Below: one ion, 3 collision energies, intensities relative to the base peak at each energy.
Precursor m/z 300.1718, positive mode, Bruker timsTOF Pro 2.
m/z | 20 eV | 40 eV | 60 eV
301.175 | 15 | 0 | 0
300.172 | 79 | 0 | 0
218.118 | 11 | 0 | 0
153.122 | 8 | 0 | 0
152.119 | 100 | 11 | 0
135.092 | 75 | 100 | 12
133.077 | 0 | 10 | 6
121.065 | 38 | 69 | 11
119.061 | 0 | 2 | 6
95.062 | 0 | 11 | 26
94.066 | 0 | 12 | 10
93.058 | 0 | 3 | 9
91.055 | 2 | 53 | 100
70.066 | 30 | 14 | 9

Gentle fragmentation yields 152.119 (C8H14N3+) as the main ion, while stronger fragmentation makes 91.055 (C7H7+) the main ion.
Adduct: [M+H]+
Fragments: 218.118 C13H16NO2+, 152.119 C8H14N3+, 135.092 C8H11N2+, 133.077 C8H9N2+, 121.065 C8H9O+, 95.062 C5H7N2+, 94.066 C6H8N+, 91.055 C7H7+
Formula: C17H21N3O2
Smiles: COc1ccccc1CC(=O)N1CCCC1c1cnn(C)c1
